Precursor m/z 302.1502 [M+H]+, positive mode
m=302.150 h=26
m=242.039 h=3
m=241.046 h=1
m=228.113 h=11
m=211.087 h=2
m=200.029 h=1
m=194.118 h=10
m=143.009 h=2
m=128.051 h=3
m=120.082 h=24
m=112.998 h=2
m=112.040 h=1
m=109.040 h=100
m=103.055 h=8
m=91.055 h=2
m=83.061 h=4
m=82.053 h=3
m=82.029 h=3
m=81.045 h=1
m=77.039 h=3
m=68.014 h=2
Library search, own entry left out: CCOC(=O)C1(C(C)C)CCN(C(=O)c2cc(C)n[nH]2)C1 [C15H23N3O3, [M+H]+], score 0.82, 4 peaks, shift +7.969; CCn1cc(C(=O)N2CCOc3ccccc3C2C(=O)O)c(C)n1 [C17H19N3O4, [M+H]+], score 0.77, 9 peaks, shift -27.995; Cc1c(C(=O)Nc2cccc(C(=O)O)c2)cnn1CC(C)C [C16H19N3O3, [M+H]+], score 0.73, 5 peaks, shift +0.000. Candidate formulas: C16H19N3O3 (+0.9 ppm), C9H19N9OS (-1.3 ppm), C12H15N9O (+9.9 ppm); 31 CHNOPSFCl formulas within 10 ppm. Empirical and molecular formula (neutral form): C16H19N3O3. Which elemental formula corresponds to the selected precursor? C16H20N3O3+. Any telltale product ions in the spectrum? 120.082 = phenylalanine immonium; 77.039 = phenyl. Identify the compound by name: ethyl 2-[(5-methyl-1H-pyrazol-4-yl)formamido]-3-phenylpropanoate. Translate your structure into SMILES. CCOC(=O)C(Cc1ccccc1)NC(=O)c1cn[nH]c1C. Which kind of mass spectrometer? Bruker timsTOF Pro 2. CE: 20/40/60 eV combined. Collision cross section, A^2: 178.4.
